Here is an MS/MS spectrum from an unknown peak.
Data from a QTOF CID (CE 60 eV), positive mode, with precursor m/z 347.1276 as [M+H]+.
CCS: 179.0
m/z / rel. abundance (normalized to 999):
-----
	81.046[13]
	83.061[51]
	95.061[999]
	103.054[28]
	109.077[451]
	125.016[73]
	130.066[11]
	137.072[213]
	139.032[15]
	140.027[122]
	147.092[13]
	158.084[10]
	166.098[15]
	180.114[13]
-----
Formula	C17H19ClN4O2
Smiles	Cn1cncc1CCC(=O)N1CCNC(=O)C1c1ccccc1Cl
Name	3-(2-chlorophenyl)-4-[3-(1-methyl-1H-imidazol-5-yl)propanoyl]piperazin-2-one
